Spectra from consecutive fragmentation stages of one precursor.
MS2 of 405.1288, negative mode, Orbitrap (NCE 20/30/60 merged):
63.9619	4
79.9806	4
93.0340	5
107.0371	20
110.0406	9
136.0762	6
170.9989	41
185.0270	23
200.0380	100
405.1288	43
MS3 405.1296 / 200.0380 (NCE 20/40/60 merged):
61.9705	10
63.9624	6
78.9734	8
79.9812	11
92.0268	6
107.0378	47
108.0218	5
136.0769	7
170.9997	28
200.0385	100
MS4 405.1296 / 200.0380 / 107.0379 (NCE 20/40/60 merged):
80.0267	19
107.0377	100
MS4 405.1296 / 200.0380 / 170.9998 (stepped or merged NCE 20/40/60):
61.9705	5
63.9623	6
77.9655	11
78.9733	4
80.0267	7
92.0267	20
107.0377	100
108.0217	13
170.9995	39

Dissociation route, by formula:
C20H22FN2O4S-, minus C12H12FNO gives C8H10NO3S-, minus C2H5O2S gives C6H5NO-
C20H22FN2O4S-, minus C12H12FNO gives C8H10NO3S-, minus C2H5 gives C6H5NO3S-
{"adduct": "[M-H]-", "formula": "C20H23FN2O4S", "smiles": "CCOc1cccc(S(=O)(=O)N2CCC(C(=O)Nc3ccc(F)cc3)CC2)c1"}
